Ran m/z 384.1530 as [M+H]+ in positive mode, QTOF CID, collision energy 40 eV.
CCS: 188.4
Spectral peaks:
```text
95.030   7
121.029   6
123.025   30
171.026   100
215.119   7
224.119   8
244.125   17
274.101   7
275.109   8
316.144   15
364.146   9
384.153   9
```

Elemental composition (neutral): C21H19F2N3O2. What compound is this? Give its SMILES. Cc1c(C2CC2)nn(-c2ccccc2)c1NC(=O)c1ccccc1OC(F)F. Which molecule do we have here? N-(3-cyclopropyl-4-methyl-1-phenyl-1H-pyrazol-5-yl)-2-(difluoromethoxy)benzamide.
